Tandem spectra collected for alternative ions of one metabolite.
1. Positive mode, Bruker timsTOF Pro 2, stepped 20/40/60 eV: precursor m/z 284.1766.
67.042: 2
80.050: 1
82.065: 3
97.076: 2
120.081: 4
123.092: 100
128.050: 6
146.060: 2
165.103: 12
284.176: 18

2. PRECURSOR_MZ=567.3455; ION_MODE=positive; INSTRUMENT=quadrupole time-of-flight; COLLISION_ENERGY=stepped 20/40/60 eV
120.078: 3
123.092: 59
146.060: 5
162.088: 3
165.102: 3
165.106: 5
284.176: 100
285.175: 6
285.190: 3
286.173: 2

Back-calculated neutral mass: 283.1693 from 284.1766 as [M+H]+; 283.1691 from 567.3455 as [2M+H]+.
1. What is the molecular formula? C17H21N3O
2. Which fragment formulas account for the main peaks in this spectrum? from the [M+H]+ precursor, 165.103 C9H13N2O+; 128.050 C9H6N+; 123.092 C7H11N2+; 120.081 C8H10N+
3. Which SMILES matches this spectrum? Cc1n[nH]c(C)c1C(C)CC(=O)N1CCc2ccccc21
4. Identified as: 1-(2,3-dihydro-1H-indol-1-yl)-3-(3,5-dimethyl-1H-pyrazol-4-yl)butan-1-one
